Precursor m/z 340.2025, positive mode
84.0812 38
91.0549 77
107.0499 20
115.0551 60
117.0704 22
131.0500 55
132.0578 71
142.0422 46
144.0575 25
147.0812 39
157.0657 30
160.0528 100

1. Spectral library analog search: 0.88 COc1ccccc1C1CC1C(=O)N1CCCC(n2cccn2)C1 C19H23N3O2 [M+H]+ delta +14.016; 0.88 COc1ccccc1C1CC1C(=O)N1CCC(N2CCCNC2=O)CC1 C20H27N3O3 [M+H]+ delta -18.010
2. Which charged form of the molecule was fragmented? [M+H]+
3. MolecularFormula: C20H25N3O2
4. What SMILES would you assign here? O=C(C1CC1c1ccc(OC)cc1)N1CCCC1Cn1cc(C)cn1
5. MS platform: Bruker timsTOF Pro 2
6. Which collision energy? 60 eV
7. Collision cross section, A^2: 191.8
